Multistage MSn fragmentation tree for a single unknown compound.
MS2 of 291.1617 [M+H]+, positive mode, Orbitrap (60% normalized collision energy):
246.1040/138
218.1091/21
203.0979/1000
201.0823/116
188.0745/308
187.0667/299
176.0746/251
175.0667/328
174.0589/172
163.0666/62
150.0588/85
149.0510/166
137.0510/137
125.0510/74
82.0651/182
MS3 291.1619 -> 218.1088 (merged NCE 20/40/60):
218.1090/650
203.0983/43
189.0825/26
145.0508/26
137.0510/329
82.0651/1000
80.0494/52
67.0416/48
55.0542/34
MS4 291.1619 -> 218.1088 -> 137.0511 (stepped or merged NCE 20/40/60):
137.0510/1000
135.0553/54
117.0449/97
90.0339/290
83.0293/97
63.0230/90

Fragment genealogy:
C15H20FN4O+ -(C3H7NO)-> C12H13FN3+ -(C5H7N)-> C7H6FN2+
Q: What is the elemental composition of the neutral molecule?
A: C15H19FN4O
Q: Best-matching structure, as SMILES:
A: CCNC(=O)N1CCC(c2nc3c(F)cccc3[nH]2)CC1
